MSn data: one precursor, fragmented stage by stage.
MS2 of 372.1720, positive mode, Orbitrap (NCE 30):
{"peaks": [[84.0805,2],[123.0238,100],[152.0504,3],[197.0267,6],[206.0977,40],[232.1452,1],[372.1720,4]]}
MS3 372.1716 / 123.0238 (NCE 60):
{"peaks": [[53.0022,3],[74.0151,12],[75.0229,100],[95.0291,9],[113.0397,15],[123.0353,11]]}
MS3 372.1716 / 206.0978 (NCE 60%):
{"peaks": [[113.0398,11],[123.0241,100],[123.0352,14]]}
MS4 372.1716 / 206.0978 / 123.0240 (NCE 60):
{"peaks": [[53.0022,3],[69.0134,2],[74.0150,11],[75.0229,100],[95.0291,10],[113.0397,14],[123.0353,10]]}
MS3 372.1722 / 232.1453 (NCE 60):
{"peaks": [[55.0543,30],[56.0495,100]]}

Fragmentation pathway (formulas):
C20H23FN3O3+, minus C13H19N3O2 gives C7H4FO+
C20H23FN3O3+, minus C8H10N2O2 gives C12H13FNO+, minus C5H9N gives C7H4FO+
ADDUCT	[M+H]+
FORMULA	C20H22FN3O3
SMILES	O=C(NC1CCN(C(=O)c2ccccc2F)CC1)c1onc2c1CCCC2
